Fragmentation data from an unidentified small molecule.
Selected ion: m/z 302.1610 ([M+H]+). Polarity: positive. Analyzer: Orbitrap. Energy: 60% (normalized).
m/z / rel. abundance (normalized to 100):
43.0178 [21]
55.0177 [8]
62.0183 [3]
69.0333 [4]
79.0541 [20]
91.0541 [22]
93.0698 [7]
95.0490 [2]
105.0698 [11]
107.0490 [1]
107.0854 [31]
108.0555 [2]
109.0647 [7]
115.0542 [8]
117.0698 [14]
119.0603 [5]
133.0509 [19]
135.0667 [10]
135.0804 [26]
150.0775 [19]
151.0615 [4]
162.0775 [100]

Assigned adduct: [M+H]+. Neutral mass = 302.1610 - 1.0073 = 301.1537 Da.
A 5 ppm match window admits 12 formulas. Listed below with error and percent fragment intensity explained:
C15H19N5O2 -0.5 ppm, 99%
C15H27NOS2 +1.1 ppm, 47%
C10H20ClN9 +2.3 ppm, 42%
C14H23NO6 +3.9 ppm, 46%
C12H20FN5O3 -4.3 ppm, 62%
C15H19N5O2 accounts for the largest share of fragment intensity and is selected (-0.5 ppm, RDBE 9).
Breaking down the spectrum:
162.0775 C7H8N5+, loss of C8H12O2
150.0775 C6H8N5+, loss of C9H12O2
135.0804 C9H11O+, loss of C6H9N5O
133.0509 C6H5N4+, loss of C9H15NO2
117.0698 C9H9+, loss of C6H11N5O2
107.0854 C8H11+, loss of C7H9N5O2
91.0541 C7H7+, loss of C8H13N5O2
79.0541 C6H7+, loss of C9H13N5O2
43.0178 C2H3O+, loss of C13H17N5O
Fragment-to-structure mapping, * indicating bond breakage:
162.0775 *CNc1ncnc2c1ncn2C
150.0775 *Nc1ncnc2c1ncn2C
135.0804 *CCC(*)c1cc(C)oc1C
133.0509 *c1ncnc2c1ncn2C
Our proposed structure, Cc1cc(C(O)CCNc2ncnc3c2ncn3C)c(C)o1, matches the formula C15H19N5O2.
